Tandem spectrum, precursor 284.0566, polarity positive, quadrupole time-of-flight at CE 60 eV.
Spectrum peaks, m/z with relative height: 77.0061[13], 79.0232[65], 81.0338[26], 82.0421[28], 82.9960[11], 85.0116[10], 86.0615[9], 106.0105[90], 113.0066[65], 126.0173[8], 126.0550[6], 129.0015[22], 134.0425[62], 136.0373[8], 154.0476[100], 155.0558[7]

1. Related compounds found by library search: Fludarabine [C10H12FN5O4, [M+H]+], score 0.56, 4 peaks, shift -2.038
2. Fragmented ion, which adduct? [M+H]+
3. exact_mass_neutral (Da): 283.0490
4. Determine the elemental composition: C10H12F3NO3S
5. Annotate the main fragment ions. 154.0476 C5H7F3NO+; 106.0105 C3H2F2NO+; 82.0421 C5H6O+; 81.0338 C5H5O+; 79.0232 C2H7OS+
6. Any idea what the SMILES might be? Cc1occc1S(=O)C(C)C(=O)NCC(F)(F)F
7. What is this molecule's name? 2-[(2-methylfuran-3-yl)sulfinyl]-N-(2,2,2-trifluoroethyl)propanamide
